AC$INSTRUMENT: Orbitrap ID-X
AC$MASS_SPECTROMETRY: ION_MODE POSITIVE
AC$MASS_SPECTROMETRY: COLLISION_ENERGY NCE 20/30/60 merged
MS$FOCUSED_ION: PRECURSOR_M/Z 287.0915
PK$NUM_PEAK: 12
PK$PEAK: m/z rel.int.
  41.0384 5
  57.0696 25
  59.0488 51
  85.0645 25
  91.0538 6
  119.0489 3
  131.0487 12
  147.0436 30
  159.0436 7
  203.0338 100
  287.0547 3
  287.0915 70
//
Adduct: [M+H]+
Formula: C16H14O5
Diagnostic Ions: 57.0696 = butyl cation
Np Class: Shikimates and Phenylpropanoids / Coumarins / Furocoumarins
Smiles: CC1(C)OC1COc1c2ccoc2cc2oc(=O)ccc12
Name: (+)-Oxypeucedanin
